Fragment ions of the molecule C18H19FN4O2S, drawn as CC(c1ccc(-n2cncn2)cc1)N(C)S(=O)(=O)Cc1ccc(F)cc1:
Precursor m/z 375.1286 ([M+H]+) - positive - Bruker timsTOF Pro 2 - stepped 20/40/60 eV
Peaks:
375.1293 100 C18H20FN4O2S+
174.1031 96 C10H12N3+
187.0983 93 C10H11N4+
145.0640 8
159.0795 5
173.0944 3
133.0887 3
146.0714 3 C8H8N3+
172.0845 3
202.1219 2
131.0603 2
119.0603 2
CCS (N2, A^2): 189.6
